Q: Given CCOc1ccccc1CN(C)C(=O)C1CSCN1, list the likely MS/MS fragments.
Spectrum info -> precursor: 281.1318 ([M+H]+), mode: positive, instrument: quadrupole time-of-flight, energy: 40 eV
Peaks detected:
77.0393: 5 (C6H5+)
79.0550: 4 (C6H7+)
91.0546: 100 (C7H7+)
105.0701: 3 (C8H9+)
107.0498: 22 (C7H7O+)
107.0860: 15 (C8H11+)
115.0545: 4 (C9H7+)
117.0703: 7 (C9H9+)
135.0811: 47 (C9H11O+)
